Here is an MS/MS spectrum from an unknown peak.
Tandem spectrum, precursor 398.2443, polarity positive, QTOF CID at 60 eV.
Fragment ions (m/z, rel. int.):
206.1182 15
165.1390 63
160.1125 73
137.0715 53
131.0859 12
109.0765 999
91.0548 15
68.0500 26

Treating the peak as [M+H]+ leaves a neutral of 398.2443 - 1.0073 = 397.2370 Da.
48 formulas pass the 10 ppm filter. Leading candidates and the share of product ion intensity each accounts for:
C16H31N9OS -0.5 ppm, 100%
C23H31N3O3 +1.2 ppm, 100%
C20H32FN3O4 -1.7 ppm, 100%
C21H36NO4P -2.9 ppm, 100%
C19H27N9O +8.0 ppm, 100%
C23H31N3O3 or C19H27N9O? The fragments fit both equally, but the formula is C23H31N3O3 (+1.2 ppm, RDBE 10).
The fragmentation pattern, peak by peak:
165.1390 C10H17N2+, loss of C13H15NO3
160.1125 C11H14N+, loss of C12H18N2O3
137.0715 C7H9N2O+, loss of C16H23NO2
109.0765 C6H9N2+, loss of C17H23NO3
Structure: Cc1nn(CC(C)C)c(C)c1CC(=O)N1CCC(C(=O)O)(c2ccccc2)CC1 (C23H31N3O3).
